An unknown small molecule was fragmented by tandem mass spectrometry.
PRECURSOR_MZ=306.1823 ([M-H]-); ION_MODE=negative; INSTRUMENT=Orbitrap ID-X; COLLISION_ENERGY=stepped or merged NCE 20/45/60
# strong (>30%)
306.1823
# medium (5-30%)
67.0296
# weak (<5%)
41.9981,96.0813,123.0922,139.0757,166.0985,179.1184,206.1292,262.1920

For [M-H]- the neutral molecule weighs 306.1823 + 1.0073 = 307.1896.
Tolerance 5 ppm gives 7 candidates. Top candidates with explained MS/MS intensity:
C16H25N3O3 0.0 ppm, 100%
C11H26ClN7O +2.7 ppm, 82%
C10H26N7O2P +3.3 ppm, 100%
C13H26FN3O4 -3.8 ppm, 91%
C9H22FN9O2 +5.0 ppm, 91%
Candidate C16H25N3O3 preferred (0.0 ppm, RDBE 6); candidates such as C10H26N7O2P achieve the same coverage only with more heteroatom kinds.
Reading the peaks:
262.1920 C15H24N3O-, loss of carbon dioxide (CO2)
123.0922 C7H11N2-, loss of C9H13NO3
67.0296 C3H3N2-, loss of C13H21NO3
Interpreted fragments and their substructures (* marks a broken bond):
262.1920 *C1(NC(=O)c2cnn(C(C)(C)C)c2)CCCCCC1
123.0922 *c1cnn(C(C)(C)C)c1
67.0296 *c1cnn(*)c1
Identified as CC(C)(C)n1cc(C(=O)NC2(C(=O)O)CCCCCC2)cn1 (molecular formula C16H25N3O3).
